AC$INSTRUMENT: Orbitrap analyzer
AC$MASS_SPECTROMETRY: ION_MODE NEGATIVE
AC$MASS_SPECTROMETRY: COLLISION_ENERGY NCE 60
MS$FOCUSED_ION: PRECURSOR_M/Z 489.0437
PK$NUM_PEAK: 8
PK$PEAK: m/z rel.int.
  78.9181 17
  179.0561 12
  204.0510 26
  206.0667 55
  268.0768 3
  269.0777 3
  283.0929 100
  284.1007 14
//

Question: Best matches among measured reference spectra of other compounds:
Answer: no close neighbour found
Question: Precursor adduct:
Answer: [M+Cl]-
Question: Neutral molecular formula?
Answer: C20H19BrN6O2
Question: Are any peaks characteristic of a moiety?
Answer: 78.9181 = bromide
Question: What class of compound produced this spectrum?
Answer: Organoheterocyclic compounds > Imidazopyrimidines > Purines and purine derivatives
Question: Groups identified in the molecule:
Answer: benzene ring; pyridine; imidazole; pyrimidine; aryl bromide
Question: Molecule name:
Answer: 7-[(3-bromophenyl)methyl]-1,3-dimethyl-8-(3-pyridinylmethylamino)purine-2,6-dione
Question: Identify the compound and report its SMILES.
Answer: Cn1c(=O)c2c(nc(NCc3cccnc3)n2Cc2cccc(Br)c2)n(C)c1=O
